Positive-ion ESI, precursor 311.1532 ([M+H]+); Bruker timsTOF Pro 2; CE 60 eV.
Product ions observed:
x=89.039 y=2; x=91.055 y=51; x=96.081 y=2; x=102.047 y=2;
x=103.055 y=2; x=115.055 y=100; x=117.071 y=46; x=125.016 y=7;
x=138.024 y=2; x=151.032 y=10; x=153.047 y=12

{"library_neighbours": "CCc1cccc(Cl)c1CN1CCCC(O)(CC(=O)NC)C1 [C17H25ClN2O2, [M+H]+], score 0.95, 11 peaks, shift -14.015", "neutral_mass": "310.1448", "formula": "C16H23ClN2O2", "fragments": "153.047 C9H10Cl+, 151.032 C9H8Cl+, 117.071 C9H9+, 115.055 C9H7+, 91.055 C7H7+", "smiles": "N1(Cc2c(Cl)cccc2CC)CCCC(O)(CC(N)=O)C1", "name": "2-{1-[(2-chloro-6-ethylphenyl)methyl]-3-hydroxypiperidin-3-yl}acetamide"}
